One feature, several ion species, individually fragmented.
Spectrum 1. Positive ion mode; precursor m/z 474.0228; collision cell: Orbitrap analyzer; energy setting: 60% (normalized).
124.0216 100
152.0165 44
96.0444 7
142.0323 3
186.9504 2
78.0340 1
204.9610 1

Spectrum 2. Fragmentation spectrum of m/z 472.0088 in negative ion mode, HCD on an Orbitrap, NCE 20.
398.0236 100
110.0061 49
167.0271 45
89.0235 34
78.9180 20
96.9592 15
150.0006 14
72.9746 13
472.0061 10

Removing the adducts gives 473.0155 from 474.0228 as [M+H]+, 473.0161 from 472.0088 as [M-H]-.
Formula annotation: C19H16BrN5O3S. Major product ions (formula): from the [M+H]+ precursor, 152.0165 C7H6NOS+, 124.0216 C6H6NS+. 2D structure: Cn1ncc(Br)c1C(=O)Oc1cccc(C=NNC(=O)CSc2ccccn2)c1.
